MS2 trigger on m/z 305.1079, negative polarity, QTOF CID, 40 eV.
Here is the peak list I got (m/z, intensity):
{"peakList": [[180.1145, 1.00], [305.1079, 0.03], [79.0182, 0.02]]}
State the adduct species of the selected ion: [M-H]-
What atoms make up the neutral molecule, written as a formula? C14H18N4O2S
Identify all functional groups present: urea; piperidine; furan
SMILES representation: C1(C)CN(C(=O)Nc2nnc(-c3ccco3)s2)CCC1C
